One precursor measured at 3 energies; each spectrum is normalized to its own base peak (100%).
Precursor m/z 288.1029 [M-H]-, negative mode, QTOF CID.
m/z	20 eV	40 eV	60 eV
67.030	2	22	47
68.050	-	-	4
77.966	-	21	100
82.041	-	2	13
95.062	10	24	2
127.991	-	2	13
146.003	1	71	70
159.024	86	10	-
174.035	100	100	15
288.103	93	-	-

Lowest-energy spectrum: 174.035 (C5H8N3O2S-) on top. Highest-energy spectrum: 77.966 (NO2S-) on top.
FORMULA: C11H19N3O4S
NAME: 2-(1-ethyl-1H-pyrazole-5-sulfonamido)-4-methylpentanoic acid
SMILES: CCn1nccc1S(=O)(=O)NC(CC(C)C)C(=O)O
